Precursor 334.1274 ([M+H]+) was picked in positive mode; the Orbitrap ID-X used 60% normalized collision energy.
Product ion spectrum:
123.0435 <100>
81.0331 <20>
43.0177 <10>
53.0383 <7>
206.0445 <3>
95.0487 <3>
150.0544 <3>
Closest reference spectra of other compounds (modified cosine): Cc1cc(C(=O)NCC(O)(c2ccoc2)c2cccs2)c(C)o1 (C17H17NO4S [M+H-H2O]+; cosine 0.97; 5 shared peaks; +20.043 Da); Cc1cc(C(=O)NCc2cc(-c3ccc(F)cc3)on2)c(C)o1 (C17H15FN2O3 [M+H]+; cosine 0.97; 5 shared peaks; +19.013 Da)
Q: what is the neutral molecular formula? C17H19NO6
Label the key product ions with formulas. 206.0445 C10H8NO4+; 123.0435 C7H7O2+; 81.0331 C5H5O+; 53.0383 C4H5+; 43.0177 C2H3O+
Neutral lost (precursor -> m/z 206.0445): C7H12O2
SMILES: COC(=O)c1cc(OC)c(OC)cc1NC(=O)c1cc(C)oc1C
